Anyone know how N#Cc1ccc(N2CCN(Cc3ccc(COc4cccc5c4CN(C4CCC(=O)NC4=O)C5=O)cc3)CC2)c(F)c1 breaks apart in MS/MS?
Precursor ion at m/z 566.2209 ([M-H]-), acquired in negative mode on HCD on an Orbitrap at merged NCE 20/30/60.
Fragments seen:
S (> 30 %) | 259.071 [C13H11N2O4-], 258.064, 214.050 [C12H8NO3-], 146.024 [C8H4NO2-]
M (5–30 %) | 566.219 [C32H29FN5O4-], 215.058, 213.042, 200.034 [C11H6NO3-]
